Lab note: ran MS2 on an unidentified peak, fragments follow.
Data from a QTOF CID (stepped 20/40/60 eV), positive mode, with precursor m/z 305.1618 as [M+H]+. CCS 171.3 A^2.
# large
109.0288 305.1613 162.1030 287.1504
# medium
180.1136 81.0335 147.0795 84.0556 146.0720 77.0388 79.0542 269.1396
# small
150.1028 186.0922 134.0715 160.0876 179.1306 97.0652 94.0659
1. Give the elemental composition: C15H20N4O3
2. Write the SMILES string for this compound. Cc1cc(C(=O)NCC2CC(c3nncn3C)CC2O)co1
